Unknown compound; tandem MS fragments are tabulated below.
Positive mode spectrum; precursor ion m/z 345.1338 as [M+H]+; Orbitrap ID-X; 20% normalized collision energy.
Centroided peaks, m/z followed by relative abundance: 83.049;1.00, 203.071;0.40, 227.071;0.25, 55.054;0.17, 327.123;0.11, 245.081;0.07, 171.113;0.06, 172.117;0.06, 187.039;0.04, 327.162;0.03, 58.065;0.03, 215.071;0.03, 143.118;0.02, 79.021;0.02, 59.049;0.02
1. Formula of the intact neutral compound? C19H20O6
2. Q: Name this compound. Qianhucoumarin A
3. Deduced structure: CC=C(C)C(=O)OC1c2c(ccc3ccc(=O)oc23)OC(C)(C)C1O
